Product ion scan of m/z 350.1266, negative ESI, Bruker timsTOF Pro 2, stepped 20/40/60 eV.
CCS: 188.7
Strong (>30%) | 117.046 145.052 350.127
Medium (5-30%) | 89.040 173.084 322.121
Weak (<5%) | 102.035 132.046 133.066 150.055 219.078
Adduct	[M-H]-
Formula	C18H17N5O3
Smiles	Cc1cc2c(cc1NC(=O)C(C)n1nnc(-c3ccccc3)n1)OCO2
